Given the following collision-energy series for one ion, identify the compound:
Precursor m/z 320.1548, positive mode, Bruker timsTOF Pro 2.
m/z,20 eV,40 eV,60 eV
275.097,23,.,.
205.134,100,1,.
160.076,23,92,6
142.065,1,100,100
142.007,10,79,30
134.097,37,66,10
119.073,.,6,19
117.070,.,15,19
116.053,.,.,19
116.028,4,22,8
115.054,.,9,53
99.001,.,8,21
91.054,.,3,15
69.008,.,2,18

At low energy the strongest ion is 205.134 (C12H17N2O+), but at high energy 142.065 (C10H8N+) outgrows it.
ADDUCT	[M+H]+
FRAGMENTS	275.097 C13H15N4OS+, 205.134 C12H17N2O+, 160.076 C10H10NO+, 142.065 C10H8N+, 142.007 C4H4N3OS+, 134.097 C9H12N+, 117.070 C9H9+, 116.028 C3H6N3S+
FORMULA	C15H21N5OS
SMILES	Cc1ccc(C(CNC(=O)Nc2nnc(C)s2)N(C)C)cc1
NAME	1-[2-(dimethylamino)-2-(4-methylphenyl)ethyl]-3-(5-methyl-1,3,4-thiadiazol-2-yl)urea
